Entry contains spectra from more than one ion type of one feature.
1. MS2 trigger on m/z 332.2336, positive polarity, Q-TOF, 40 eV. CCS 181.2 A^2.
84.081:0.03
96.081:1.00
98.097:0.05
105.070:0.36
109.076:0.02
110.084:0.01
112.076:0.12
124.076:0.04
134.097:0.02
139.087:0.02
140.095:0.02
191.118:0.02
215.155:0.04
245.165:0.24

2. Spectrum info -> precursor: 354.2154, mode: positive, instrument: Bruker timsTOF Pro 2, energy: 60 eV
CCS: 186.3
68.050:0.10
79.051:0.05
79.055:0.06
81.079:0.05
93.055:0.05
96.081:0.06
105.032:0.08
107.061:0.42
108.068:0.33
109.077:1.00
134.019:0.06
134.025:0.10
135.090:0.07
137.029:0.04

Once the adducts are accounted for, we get 331.2263 from 332.2336 as [M+H]+, 331.2262 from 354.2154 as [M+Na]+.
Formula	C19H29N3O2
Fragments	from the [M+H]+ precursor, 245.165 C15H21N2O+, 112.076 C6H10NO+, 105.070 C8H9+, 98.097 C6H12N+, 96.081 C6H10N+
Name	N-[(3-methylphenyl)methyl]-2-[3-(morpholin-4-yl)piperidin-1-yl]acetamide
Smiles	N(Cc1cccc(C)c1)C(=O)CN1CCCC(N2CCOCC2)C1
